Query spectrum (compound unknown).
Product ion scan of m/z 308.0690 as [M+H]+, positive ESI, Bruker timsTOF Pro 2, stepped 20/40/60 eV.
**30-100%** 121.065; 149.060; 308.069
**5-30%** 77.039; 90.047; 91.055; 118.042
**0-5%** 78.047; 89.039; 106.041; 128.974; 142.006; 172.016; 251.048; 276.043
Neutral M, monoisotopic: 307.0611. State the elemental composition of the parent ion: C15H15ClNO4+. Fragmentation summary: 149.060 C9H9O2+; 142.006 C6H5ClNO+; 128.974 C5H2ClO2+; 121.065 C8H9O+; 91.055 C7H7+; 90.047 C7H6+; 78.047 C6H6+; 77.039 C6H5+. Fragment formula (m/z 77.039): C6H5+. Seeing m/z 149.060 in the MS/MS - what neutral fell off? C6H6ClNO2. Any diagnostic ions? 91.055 = benzyl/tropylium; 77.039 = phenyl. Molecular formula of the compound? C15H14ClNO4. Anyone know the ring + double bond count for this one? 9. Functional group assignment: ester, amide, methoxy, benzene ring, furan, aryl chloride. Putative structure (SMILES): c1(Cl)ccc(C(=O)N(C)Cc2ccc(C(=O)OC)cc2)o1.
